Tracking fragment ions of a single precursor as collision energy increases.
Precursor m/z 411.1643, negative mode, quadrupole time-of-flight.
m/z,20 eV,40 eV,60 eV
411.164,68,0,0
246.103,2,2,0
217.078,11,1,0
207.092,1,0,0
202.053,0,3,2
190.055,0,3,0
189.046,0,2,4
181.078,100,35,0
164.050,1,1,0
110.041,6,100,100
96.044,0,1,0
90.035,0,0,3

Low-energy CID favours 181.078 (C9H10FN2O-), whereas high-energy CID favours 110.041 (C6H5FN-).
Adduct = [M-H]-
Fragments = 217.078 C12H10FN2O-; 181.078 C9H10FN2O-; 110.041 C6H5FN-
Formula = C22H22F2N4O2
Smiles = c1ccc(F)cc1NC(=O)CCN1CCCC(c2nc(-c3ccc(F)cc3)no2)C1
